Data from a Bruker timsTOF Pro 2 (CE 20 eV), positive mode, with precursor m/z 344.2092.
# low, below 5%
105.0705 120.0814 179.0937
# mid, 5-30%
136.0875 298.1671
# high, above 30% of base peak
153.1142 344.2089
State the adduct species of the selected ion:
[M+H]+
So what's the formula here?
C18H25N5O2
Loss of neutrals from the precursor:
C2H6O (ethanol) to 298.1671
Index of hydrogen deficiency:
9
Canonical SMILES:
CCOCc1cccc(CNC(=O)NC2CCCn3nc(C)nc32)c1
